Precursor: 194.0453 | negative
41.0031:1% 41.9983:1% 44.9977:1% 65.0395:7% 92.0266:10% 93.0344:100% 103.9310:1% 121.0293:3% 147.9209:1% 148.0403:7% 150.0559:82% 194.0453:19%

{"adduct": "[M-H]-", "formula": "C9H9NO4", "precursor_ion": "C9H8NO4-", "name": "3-hydroxyhippuric acid", "smiles": "O=C(O)CNC(=O)c1cccc(O)c1", "instrument": "Orbitrap ID-X, MSn scans merged into one pseudo-MS2", "collision_energy": "stepped or merged NCE 20/30/40/60"}
